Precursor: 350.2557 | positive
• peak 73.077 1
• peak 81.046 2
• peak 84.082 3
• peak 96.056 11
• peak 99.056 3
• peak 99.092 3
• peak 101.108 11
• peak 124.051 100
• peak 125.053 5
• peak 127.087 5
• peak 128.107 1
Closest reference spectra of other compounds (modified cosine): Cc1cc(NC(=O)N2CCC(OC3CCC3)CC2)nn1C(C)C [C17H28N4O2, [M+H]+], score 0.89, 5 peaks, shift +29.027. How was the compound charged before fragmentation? [M+H]+. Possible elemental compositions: C15H32FN5O3 (-1.4 ppm), C18H31N5O2 (+1.9 ppm), C18H39NOS2 (+3.2 ppm), C17H35NO6 (+5.7 ppm), C23H31N3 (-9.7 ppm); 12 CHNOPSFCl formulas within 10 ppm. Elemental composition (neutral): C18H31N5O2. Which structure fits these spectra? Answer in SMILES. C(C)C(C)n1nc(NC(=O)N2CCCN(C(=O)C(C)C)CC2)cc1C. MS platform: Bruker timsTOF Pro 2. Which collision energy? 60 eV. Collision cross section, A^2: 184.7.
